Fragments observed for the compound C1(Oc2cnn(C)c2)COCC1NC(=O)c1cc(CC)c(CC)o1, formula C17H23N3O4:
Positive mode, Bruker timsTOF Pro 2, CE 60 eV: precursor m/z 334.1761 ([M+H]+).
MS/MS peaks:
≤ 5 %: m/z 77.039 [C6H5+]; 91.055 [C7H7+]; 93.071 [C7H9+]; 108.058; 136.053 [C6H6N3O+]
5–30 %: m/z 79.055 [C6H7+]; 80.063 [C6H8+]; 95.086 [C7H11+]
> 30 %: m/z 151.076 [C9H11O2+]
